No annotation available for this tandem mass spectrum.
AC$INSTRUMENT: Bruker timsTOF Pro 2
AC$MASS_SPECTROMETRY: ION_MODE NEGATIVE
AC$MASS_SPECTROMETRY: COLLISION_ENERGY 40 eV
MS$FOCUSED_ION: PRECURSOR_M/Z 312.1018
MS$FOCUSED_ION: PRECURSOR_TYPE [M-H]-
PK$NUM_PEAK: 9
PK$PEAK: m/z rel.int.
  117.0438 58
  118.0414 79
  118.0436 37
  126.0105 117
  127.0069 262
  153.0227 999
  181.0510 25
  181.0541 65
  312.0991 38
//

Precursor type [M-H]-; M(neutral) = 312.1018 + 1.0073 = 313.1091 Da.
46 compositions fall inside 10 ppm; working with C16H16ClN5 (-1.1 ppm; RDBE 11).
Identify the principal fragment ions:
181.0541 C9H10ClN2-, loss of C7H5N3
153.0227 C7H6ClN2-, loss of C9H9N3
127.0069 C5H4ClN2-, loss of C11H11N3
126.0105 C6H5ClN-, loss of C10H10N4
118.0414 C6H4N3-, loss of C10H11ClN2
117.0438 C7H5N2-, loss of C9H10ClN3
Annotation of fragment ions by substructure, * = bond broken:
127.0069 *Nc1ccc(Cl)cn1
118.0414 *N(*)c1ccc(C#N)cn1
Thus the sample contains 6-{4-[(5-chloropyridin-2-yl)amino]piperidin-1-yl}pyridine-3-carbonitrile (C16H16ClN5), drawn as N#Cc1ccc(N2CCC(Nc3ccc(Cl)cn3)CC2)nc1.
